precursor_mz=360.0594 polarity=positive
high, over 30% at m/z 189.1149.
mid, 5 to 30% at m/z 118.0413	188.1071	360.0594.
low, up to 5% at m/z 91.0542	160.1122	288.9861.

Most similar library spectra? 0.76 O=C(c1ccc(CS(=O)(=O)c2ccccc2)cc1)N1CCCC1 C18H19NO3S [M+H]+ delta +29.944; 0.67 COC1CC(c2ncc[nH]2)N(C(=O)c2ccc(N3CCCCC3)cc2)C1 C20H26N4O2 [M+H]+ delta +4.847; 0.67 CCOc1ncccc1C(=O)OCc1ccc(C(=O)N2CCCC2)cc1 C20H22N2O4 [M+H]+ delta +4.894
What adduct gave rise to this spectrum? [M+H]+
Neutral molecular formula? C18H18BrNO2
Compute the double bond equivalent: 10
Assigned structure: O=C(c1ccc(COc2ccc(Br)cc2)cc1)N1CCCC1
Instrument: Orbitrap ID-X
Energy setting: NCE 30%
